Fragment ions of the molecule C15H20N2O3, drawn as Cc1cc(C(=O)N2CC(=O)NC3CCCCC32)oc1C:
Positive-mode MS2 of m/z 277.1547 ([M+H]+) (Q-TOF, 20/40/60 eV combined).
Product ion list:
below 5%:
181.098 [C9H13N2O2+] / 153.103 [C8H13N2O+] / 110.097 [C7H12N+] / 98.097 [C6H12N+] / 79.054 [C6H7+] / 67.054 [C5H7+]
5-30%:
277.155 [C15H21N2O3+] / 249.160 [C14H21N2O2+] / 109.065 [C7H9O+] / 81.070 [C6H9+]
above 30% of base peak:
123.044 [C7H7O2+]
Collision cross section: 167.6
